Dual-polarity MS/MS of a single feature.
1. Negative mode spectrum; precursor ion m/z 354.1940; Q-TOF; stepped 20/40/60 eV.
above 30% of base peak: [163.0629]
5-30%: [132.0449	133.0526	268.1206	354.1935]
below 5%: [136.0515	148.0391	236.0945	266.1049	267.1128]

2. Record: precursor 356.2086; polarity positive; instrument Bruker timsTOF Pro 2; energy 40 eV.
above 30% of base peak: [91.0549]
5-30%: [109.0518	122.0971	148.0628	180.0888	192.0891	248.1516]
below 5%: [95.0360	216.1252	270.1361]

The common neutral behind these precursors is 355.2013 from 354.1940 as [M-H]-; 355.2013 from 356.2086 as [M+H]+.
Question: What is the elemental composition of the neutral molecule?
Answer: C19H25N5O2
Question: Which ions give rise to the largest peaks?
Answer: from the [M-H]- precursor, 268.1206 C14H14N5O-, 236.0945 C13H10N5-, 163.0629 C7H7N4O-, 133.0526 C6H5N4-
Question: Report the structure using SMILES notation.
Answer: CCC(C)(O)CN(Cc1ccccc1)c1cc(COC)nc2ncnn12
